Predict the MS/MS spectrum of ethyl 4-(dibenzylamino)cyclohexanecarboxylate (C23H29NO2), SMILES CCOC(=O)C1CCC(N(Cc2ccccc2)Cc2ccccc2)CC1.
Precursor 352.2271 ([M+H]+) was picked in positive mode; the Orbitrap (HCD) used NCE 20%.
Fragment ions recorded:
81.0698:21 C6H9+; 91.0542:18 C7H7+; 109.0648:18 C7H9O+; 127.0754:3 C7H11O2+; 155.1067:54 C9H15O2+; 181.1014:6 C14H13+; 198.1277:21 C14H16N+; 260.1648:5 C16H22NO2+; 352.2272:100 C23H30NO2+
